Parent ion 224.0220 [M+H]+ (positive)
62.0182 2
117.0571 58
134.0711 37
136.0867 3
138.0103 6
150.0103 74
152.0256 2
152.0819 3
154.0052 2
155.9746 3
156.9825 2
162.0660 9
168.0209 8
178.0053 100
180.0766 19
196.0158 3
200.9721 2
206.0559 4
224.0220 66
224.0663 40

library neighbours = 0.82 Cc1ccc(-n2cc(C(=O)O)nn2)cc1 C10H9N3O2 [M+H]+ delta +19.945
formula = C9H6ClN3O2
instrument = Orbitrap ID-X
collision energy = NCE 20
